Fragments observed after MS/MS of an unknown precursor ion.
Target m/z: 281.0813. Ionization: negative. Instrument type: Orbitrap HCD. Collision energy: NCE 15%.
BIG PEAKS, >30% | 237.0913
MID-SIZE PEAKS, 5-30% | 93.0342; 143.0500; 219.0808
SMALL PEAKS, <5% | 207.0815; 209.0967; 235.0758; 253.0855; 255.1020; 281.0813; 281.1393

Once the [M-H]- adduct is accounted for, M = 281.0813 + 1.0073 = 282.0886 Da.
5 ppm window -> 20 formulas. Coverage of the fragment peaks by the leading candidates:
C7H12F2N6O4 -0.8 ppm, 98%
C17H14O4 -2.2 ppm, 96%
C8H16FN4O4P -2.6 ppm, 96%
Tied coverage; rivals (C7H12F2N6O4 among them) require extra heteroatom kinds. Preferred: C17H14O4, -2.2 ppm, RDBE 11.
MS2 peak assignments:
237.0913 C16H13O2-, loss of carbon dioxide (CO2)
219.0808 C16H11O-, loss of CH2O3
143.0500 C10H7O-, loss of C7H6O3
93.0342 C6H5O-, loss of C11H8O3
All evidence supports C17H14O4 with the connectivity O=C1OC(c2ccc(O)cc2)C(O)=C1Cc1ccccc1.
What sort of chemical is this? 1-hydroxy-2-unsubstituted benzenoids
